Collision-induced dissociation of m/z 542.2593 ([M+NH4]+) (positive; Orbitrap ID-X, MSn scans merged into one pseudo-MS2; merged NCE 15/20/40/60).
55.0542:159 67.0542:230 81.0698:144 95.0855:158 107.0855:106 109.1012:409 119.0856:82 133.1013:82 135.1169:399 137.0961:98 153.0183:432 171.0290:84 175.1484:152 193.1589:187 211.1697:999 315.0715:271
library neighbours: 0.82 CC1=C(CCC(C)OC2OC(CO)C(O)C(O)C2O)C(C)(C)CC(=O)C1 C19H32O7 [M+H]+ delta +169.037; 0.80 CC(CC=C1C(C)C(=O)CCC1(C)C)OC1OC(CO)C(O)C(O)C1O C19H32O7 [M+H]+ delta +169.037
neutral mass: 524.2258
candidate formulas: C26H36O11 (-0.5 ppm), C20H32N10O5S (-4.4 ppm), C19H40Cl2F2N6O2S (-4.5 ppm), C34H34FO2P (-4.9 ppm); 187 CHNOPSFCl formulas within 5 ppm
formula: C26H36O11
